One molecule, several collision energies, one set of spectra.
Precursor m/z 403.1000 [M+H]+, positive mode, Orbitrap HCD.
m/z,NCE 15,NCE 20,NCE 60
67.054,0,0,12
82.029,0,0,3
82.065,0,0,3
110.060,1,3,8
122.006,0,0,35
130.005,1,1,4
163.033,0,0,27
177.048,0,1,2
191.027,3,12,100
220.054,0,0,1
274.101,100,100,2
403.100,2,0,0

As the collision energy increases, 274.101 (C14H16N3OS+) gives way to 191.027 (C9H7N2OS+) as the dominant ion.
Which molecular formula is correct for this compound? C19H19ClN4O2S
What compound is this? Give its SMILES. Cn1nc(-c2cccs2)cc1C(=O)N1CCCC(Oc2ccncc2Cl)C1
